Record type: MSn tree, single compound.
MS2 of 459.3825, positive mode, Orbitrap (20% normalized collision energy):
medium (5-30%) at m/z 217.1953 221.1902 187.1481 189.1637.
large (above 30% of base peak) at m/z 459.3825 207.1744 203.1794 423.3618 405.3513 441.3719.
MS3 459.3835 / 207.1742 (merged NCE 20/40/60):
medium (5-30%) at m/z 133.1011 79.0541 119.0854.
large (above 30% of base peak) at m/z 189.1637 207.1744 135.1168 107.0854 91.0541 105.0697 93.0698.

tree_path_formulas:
C30H51O3+, minus C16H28O2 gives C14H23O+
Adduct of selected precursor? [M+H-H2O]+. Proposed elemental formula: C30H52O4. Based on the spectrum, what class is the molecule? Lipids and lipid-like molecules > Prenol lipids > Triterpenoids. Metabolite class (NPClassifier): Terpenoids > Triterpenoids > Dammarane and Protostane triterpenoids. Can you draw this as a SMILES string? CC(C)=CCCC(C)(O)C1CCC2(C)C1C(O)CC1C3(C)CCC(O)C(C)(C)C3C(O)CC12C. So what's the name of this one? Protopanaxatriol.
